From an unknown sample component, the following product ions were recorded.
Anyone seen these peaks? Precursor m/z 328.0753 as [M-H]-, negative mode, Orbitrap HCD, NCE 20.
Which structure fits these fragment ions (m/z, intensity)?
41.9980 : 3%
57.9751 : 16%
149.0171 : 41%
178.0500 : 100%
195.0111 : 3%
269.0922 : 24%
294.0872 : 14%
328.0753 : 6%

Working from [M-H]-: M = 328.0753 + 1.0073 = 329.0826 Da.
formula_candidates=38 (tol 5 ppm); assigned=C16H15N3O3S; error=-2.5 ppm; rdbe=11
Explaining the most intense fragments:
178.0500 C9H8NO3-, loss of C7H6N2S
149.0171 C7H5N2S-, loss of C9H9NO3
57.9751 CNS-, loss of C15H14N2O3
41.9980 CNO-, loss of C15H14N2O2S; cyanate
The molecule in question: methyl 3-{[(pyridin-3-ylmethyl)carbamothioyl]carbamoyl}benzoate (C16H15N3O3S), SMILES COC(=O)c1cccc(C(=O)NC(=S)NCc2cccnc2)c1.
